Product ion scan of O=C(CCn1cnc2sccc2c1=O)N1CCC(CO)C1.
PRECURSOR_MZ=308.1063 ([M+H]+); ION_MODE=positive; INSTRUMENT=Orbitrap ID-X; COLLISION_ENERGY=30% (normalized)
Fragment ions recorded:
MAJOR (30-100%): 156.102 [C8H14NO2+] / 207.023 [C9H7N2O2S+]
MODERATE (5-30%): 55.018 [C3H3O+] / 102.091 [C5H12NO+] / 153.012 [C6H5N2OS+]
MINOR (0-5%): 84.081 [C5H10N+]
